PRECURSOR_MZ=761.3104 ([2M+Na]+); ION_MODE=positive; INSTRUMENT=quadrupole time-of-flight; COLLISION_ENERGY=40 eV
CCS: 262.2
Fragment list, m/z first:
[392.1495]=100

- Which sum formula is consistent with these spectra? C19H20FN5O2
